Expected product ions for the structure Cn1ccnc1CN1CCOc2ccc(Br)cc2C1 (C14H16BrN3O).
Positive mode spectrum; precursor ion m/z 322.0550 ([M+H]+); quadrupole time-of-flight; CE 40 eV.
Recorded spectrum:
95.0608 100 C5H7N2+
132.0573 6 C7H6N3+
133.0647 2 C9H9O+
134.0730 3 C7H8N3+
184.9607 4 C7H6BrO+
240.0025 33 C10H11BrNO+
CCS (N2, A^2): 164.3
